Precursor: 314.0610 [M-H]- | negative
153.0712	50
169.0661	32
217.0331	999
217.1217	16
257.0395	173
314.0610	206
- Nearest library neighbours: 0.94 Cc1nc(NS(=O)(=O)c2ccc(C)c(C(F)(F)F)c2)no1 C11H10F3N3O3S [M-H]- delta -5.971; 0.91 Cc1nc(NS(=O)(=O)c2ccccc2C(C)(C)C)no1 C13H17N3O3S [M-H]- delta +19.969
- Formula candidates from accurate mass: C10H16F3N3OS2 (-1.3 ppm), C15H13N3O3S (+1.6 ppm), C14H15ClFNO4 (+2.9 ppm); 62 CHNOPSFCl formulas within 10 ppm
- Which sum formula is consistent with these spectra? C15H13N3O3S
- Exercise: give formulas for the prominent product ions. 217.0331 C12H9O2S-; 153.0712 C12H9-
- Annotation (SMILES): Cc1nc(NS(=O)(=O)c2ccc(-c3ccccc3)cc2)no1
- Instrument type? Bruker timsTOF Pro 2
- Energy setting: 20 eV
- Collision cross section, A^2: 178.0
